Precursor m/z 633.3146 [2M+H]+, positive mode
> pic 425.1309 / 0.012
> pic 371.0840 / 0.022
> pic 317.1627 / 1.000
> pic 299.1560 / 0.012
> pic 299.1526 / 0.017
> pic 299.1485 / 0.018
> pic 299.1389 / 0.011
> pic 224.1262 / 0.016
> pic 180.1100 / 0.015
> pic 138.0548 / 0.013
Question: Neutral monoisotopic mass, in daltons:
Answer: 316.1535
Question: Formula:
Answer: C16H20N4O3
Question: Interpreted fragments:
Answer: 317.1627 C16H21N4O3+
Question: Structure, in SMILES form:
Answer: Cc1noc(CC2(O)CCCN(C(=O)Cc3cccnc3)C2)n1
Question: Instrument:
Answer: Bruker timsTOF Pro 2
Question: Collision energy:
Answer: 40 eV
Question: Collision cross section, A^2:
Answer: 230.1
